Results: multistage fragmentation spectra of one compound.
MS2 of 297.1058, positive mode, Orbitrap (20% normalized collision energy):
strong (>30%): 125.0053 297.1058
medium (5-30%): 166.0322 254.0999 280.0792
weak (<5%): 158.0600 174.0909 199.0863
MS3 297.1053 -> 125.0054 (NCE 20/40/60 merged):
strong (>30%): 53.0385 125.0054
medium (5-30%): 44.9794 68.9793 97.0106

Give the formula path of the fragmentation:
C17H17N2OS+ -(C11H12N2)-> C6H5OS+
adduct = [M+H-H2O]+
formula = C17H18N2O2S
smiles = Cc1csc(C(=O)NCC(O)c2cn(C)c3ccccc23)c1
